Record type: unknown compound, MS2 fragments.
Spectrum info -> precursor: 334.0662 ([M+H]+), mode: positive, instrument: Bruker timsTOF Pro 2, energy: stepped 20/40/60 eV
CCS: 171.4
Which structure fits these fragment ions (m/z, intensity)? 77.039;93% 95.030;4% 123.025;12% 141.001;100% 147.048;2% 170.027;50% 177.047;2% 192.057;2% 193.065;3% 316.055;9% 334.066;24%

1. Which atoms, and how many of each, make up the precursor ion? C15H13FN3O3S+
2. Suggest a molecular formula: C15H12FN3O3S
3. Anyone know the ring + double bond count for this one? 11
4. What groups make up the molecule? sulfonamide; benzene ring; aryl fluoride
5. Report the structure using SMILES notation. O=S(=O)(NCc1noc(-c2cccc(F)c2)n1)c1ccccc1
